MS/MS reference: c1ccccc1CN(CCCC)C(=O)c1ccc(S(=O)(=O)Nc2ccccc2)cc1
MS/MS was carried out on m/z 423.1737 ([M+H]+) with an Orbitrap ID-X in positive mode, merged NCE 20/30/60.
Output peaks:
58.0650 [2%]
65.0384 [4%] [C5H5+]
91.0540 [100%] [C7H7+]
183.1045 [10%]
423.1753 [9%] [C24H27N2O3S+]
